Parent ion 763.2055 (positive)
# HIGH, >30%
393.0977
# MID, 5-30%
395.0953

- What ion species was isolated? [2M+Na]+
- Provide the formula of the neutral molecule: C20H19ClN2O3
- Product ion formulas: 393.0977 C20H19ClN2NaO3+
- Instrument: Bruker timsTOF Pro 2
- CE: 60 eV
- Collision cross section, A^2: 264.5
